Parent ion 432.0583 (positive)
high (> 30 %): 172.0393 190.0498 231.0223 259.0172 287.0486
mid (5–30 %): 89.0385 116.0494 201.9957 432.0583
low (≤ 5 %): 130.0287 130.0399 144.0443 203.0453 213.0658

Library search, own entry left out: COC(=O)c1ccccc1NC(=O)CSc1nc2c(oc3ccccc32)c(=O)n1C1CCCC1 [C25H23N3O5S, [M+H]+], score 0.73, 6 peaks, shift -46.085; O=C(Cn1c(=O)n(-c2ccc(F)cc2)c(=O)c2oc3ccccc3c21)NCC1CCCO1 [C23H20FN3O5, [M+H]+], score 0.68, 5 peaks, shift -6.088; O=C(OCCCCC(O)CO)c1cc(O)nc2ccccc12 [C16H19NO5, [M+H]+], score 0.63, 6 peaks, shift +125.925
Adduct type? [M+H]+
Formula: C20H15ClFN3O3S
Assigned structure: c12ccccc1oc1c(=O)n(CC)c(SCC(=O)Nc3ccc(F)c(Cl)c3)nc12
MS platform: Orbitrap ID-X, MSn scans merged into one pseudo-MS2
Energy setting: NCE 20/30/40/60 merged
